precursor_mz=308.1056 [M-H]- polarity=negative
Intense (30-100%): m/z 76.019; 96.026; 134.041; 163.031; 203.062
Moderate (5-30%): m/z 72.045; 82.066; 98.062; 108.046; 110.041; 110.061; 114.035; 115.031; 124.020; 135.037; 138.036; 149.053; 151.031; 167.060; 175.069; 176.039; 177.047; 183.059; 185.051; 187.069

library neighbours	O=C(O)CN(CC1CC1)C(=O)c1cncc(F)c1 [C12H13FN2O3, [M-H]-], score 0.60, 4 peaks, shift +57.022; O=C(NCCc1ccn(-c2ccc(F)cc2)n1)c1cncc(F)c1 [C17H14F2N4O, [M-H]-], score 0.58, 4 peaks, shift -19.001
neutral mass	309.1125
candidate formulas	C14H16FN3O4 (+1.3 ppm), C8H20N7O2PS (-2.6 ppm), C13H19F3NO2P (+7.5 ppm), C11H20FN3O4S (-9.6 ppm); 39 CHNOPSFCl formulas within 10 ppm
formula	C14H16FN3O4
smiles	CNC(=O)C1CCC(C(=O)O)N(C(=O)c2ccc(F)cn2)C1
instrument	Bruker timsTOF Pro 2
collision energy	60 eV
ccs	167.7
